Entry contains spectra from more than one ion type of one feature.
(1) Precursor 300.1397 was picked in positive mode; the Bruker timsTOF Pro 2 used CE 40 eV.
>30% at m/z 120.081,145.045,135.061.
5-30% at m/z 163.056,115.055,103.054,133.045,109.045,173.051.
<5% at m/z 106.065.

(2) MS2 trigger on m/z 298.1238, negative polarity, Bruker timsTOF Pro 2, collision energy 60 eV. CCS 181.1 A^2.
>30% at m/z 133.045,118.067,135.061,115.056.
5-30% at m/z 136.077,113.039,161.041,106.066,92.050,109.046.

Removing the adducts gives 299.1324 from 300.1397 as [M+H]+; 299.1311 from 298.1238 as [M-H]-.
Determine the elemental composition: C18H18FNO2. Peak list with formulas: from the [M+H]+ precursor, 163.056 C10H8FO+, 145.045 C10H6F+, 135.061 C9H8F+, 120.081 C8H10N+, 115.055 C9H7+. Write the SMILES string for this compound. O=C(Nc1ccc(CCO)cc1)C1CC1c1cccc(F)c1.
